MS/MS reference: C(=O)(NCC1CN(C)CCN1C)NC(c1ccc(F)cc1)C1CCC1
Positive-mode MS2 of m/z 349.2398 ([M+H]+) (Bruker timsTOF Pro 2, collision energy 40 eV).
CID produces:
70.0652 / 7, 82.0651 / 6, 84.0809 / 14, 96.0813 / 5, 109.0453 / 42, 112.1000 / 11, 113.0714 / 6, 125.1079 / 12, 127.1236 / 42, 144.1502 / 10, 163.0916 / 4, 170.1295 / 100
CCS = 185.9
